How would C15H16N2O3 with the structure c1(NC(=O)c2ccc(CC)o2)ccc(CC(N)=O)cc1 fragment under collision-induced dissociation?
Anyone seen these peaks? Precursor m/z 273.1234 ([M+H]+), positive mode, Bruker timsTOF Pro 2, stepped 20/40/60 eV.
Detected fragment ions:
65.039	0.022 "C5H5+"
67.055	0.020 "C5H7+"
106.066	0.050 "C7H8N+"
107.049	0.050 "C7H7O+"
108.021	0.023 "C6H4O2+"
123.045	1.000 "C7H7O2+"
228.103	0.697 "C14H14NO2+"
256.097	0.218 "C15H14NO3+"
273.123	0.035 "C15H17N2O3+"
